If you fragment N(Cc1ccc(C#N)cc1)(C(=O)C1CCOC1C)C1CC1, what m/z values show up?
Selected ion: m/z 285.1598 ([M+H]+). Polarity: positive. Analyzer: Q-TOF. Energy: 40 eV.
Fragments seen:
(69.0332, 7) = C4H5O+; (89.0384, 8) = C7H5+; (116.0498, 100) = C8H6N+
Ion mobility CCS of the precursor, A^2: 169.7
